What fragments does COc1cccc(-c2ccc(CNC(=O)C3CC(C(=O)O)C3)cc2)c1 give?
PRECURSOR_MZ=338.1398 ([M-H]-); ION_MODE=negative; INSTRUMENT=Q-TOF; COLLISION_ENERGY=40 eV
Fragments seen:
**over 30%** 183.082 / 196.077 / 266.119 / 294.151
**5 to 30%** 168.058 / 182.073 / 224.072 / 238.088 / 250.088 / 338.142
**up to 5%** 239.107 / 248.109 / 251.095
CCS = 194.0
